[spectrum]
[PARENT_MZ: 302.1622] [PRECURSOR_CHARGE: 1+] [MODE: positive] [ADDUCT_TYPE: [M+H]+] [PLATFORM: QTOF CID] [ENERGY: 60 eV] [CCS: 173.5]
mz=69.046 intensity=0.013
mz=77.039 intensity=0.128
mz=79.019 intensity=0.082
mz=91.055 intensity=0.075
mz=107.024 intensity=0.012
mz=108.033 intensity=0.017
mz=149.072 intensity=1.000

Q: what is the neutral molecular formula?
C15H19N5O2
Identify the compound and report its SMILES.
O=C(NC1CC(O)C1n1cccn1)c1cc2n(n1)CCCC2
Proposed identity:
N-[(1S,2R,3R)-3-hydroxy-2-(1H-pyrazol-1-yl)cyclobutyl]-4H,5H,6H,7H-pyrazolo[1,5-a]pyridine-2-carboxamide
